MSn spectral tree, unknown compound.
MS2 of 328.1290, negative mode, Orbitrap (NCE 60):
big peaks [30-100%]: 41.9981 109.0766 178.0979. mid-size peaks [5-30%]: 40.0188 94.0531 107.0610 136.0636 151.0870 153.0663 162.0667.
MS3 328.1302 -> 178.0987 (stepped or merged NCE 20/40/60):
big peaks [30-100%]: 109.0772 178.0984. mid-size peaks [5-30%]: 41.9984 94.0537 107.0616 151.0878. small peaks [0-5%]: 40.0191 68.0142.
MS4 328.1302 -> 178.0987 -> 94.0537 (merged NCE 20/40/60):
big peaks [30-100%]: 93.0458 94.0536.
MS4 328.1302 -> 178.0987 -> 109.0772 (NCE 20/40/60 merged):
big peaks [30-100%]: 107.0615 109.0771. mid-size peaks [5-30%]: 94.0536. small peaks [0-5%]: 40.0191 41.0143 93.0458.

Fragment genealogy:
C17H18N3O4- -(C8H6O3)-> C9H12N3O- -(C4H6NO)-> C5H6N2-
C17H18N3O4- -(C8H6O3)-> C9H12N3O- -(C3H3NO)-> C6H9N2-
{"adduct": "[M-H]-", "formula": "C17H19N3O4", "smiles": "Cc1nn(C)c(C)c1C(=O)N1CCOc2ccccc2C1C(=O)O"}
